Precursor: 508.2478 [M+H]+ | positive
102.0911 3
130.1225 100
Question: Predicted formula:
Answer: C26H30FN7O3
Question: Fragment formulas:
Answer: 130.1225 C7H16NO+; 102.0911 C5H12NO+
Question: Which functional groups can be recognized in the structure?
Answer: amide, alcohol, tertiary amine, benzene ring, pyrazole, pyrimidine, aryl fluoride
Question: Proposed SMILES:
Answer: CCN(CCO)CCCOc1ccc2c(Nc3cc(CC(=O)Nc4cccc(F)c4)[nH]n3)ncnc2c1
Question: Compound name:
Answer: barasertib-HQPA
Question: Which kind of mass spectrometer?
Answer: Orbitrap ID-X
Question: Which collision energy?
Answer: 30% (normalized)
